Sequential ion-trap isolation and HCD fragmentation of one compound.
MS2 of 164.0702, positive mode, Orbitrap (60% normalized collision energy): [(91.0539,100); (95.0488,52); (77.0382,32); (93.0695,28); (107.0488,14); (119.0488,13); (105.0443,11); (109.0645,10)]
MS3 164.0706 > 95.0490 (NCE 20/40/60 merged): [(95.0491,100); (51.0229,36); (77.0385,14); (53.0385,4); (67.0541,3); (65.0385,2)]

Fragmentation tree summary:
C9H10NO2+ -(C3H3NO)-> C6H7O+
Fragmented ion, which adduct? [M+H]+
Predicted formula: C9H9NO2
Proposed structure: c12cc(C(=O)O)ccc1CNC2
Library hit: Isoindoline-5-carboxylic acid
